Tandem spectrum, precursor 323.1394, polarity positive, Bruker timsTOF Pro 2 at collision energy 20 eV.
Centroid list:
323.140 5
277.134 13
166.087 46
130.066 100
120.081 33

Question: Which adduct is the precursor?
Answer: [M+H]+
Question: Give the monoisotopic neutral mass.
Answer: 322.1317
Question: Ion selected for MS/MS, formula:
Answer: C19H19N2O3+
Question: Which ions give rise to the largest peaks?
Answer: 277.134 C18H17N2O+, 166.087 C9H12NO2+, 130.066 C9H8N+, 120.081 C8H10N+
Question: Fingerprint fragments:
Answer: 130.066 = indolylmethyl (quinolinium), 120.081 = phenylalanine immonium
Question: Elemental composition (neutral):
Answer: C19H18N2O3
Question: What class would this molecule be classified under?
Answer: Carboxylic acids and derivatives
Question: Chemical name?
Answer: indole-3-acetyl-phenylalanine
Question: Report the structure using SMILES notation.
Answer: O=C(Cc1c[nH]c2ccccc12)NC(Cc1ccccc1)C(=O)O
